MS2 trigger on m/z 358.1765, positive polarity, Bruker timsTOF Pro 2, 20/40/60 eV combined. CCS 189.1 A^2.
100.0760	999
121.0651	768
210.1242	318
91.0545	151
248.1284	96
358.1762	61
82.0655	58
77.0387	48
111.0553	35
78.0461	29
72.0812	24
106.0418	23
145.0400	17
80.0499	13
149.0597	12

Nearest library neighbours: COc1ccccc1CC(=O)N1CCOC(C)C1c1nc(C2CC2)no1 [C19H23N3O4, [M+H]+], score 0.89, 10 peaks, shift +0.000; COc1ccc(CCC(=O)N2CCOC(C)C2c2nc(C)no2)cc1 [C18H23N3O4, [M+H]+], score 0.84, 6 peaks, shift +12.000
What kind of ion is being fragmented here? [M+H]+
Mass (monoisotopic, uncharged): 357.1689
Which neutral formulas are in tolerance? C19H23N3O4 (+1.0 ppm), C12H20F5N7 (-2.3 ppm), C17H28NO5P (-3.6 ppm), C16H33Cl2NOS (+9.1 ppm); 55 CHNOPSFCl formulas within 10 ppm
Best-fit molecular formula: C19H23N3O4
Which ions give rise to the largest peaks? 210.1242 C10H16N3O2+, 121.0651 C8H9O+, 100.0760 C5H10NO+
Annotated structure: COc1cccc(CC(=O)N2CCOC(C)C2c2nc(C3CC3)no2)c1
Identify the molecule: 1-[(2R,3S)-3-(3-cyclopropyl-1,2,4-oxadiazol-5-yl)-2-methylmorpholin-4-yl]-2-(3-methoxyphenyl)ethan-1-one
